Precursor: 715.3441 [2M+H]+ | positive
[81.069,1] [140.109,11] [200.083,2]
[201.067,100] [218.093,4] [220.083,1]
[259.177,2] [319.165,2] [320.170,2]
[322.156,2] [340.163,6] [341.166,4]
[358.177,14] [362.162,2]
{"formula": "C19H23N3O4", "fragments": "358.177 C19H24N3O4+; 218.093 C11H12N3O2+; 201.067 C11H9N2O2+; 140.109 C8H14NO+", "smiles": "C(CC1CCCCN1C(=O)c1ccn(-c2ccc(OC)cc2)n1)C(=O)O", "instrument": "Bruker timsTOF Pro 2", "collision_energy": "60 eV", "ccs": "272.5"}
